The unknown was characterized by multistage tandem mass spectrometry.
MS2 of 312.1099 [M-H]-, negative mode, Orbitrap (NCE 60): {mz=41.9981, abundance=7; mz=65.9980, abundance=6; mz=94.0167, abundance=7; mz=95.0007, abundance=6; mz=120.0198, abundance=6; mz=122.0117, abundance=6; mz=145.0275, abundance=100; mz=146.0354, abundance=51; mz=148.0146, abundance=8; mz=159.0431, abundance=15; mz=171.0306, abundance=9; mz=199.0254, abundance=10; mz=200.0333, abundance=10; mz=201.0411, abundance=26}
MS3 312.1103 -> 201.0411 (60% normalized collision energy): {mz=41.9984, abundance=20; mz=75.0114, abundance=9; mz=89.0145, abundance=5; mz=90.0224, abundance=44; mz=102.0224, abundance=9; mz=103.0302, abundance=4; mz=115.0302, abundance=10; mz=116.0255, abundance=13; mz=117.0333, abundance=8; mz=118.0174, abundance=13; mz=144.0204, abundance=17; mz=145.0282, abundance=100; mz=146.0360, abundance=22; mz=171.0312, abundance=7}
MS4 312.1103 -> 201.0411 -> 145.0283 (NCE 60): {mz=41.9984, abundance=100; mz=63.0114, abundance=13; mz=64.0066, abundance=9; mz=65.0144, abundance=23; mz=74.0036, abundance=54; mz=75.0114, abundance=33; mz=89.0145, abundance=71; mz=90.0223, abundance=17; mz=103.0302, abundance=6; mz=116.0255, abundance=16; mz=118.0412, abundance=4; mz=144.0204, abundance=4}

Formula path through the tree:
C15H14N5O3- -(C6H9NO)-> C9H5N4O2- -(C2H2NO)-> C7H3N3O-
Question: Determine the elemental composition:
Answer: C15H15N5O3
Question: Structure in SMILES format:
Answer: C1CC1N1CCN(C(=O)c2cc3c(=O)nc[nH]c3cn2)CC1=O
